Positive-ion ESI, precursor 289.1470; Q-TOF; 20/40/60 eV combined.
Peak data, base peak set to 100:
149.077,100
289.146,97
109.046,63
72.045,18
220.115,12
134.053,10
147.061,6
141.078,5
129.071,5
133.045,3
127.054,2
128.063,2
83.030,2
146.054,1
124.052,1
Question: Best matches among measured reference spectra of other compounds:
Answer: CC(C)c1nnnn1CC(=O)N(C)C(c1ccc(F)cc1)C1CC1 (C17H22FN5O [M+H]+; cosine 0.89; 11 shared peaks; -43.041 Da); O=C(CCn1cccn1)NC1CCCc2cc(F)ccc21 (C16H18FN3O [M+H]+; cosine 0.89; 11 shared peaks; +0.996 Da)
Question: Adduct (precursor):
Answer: [M+H]+
Question: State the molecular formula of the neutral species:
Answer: C15H17FN4O
Question: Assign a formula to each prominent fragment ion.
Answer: 220.115 C13H15FNO+; 149.077 C10H10F+; 134.053 C9H7F+; 109.046 C7H6F+; 72.045 C3H6NO+
Question: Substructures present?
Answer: amide, benzene ring, aryl fluoride
Question: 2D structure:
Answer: O=C(CCn1cncn1)NC1CCCc2c(F)cccc21
